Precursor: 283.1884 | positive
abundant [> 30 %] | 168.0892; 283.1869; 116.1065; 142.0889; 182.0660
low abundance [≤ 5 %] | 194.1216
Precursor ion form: [M+H]+
Mass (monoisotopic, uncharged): 282.1804
What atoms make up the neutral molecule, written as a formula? C12H22N6O2
Name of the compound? rac-(2R,5R)-N-{[5-(dimethylamino)-4H-1,2,4-triazol-3-yl]methyl}-5-hydroxy-2-methylpiperidine-1-carboxamide
Annotated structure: CC1CCC(O)CN1C(=O)NCc1nnc(N(C)C)[nH]1
MS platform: Bruker timsTOF Pro 2
Collision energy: 20 eV
Collision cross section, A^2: 224.1
